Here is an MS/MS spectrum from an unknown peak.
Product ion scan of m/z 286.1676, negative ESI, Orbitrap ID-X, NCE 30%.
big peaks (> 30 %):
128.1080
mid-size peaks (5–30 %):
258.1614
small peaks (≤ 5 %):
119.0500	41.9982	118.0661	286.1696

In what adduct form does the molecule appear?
[M-H]-
So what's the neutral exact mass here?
287.1746
Peak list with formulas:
128.1080 C7H14NO-
Name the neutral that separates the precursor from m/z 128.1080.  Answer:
C8H6N4
What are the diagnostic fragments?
41.9982 = cyanate
Formula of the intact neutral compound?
C15H21N5O
double_bond_equivalents:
8
Q: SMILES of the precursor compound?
CCCC(C)CC(=O)NCc1ccc(-c2nn[nH]n2)cc1
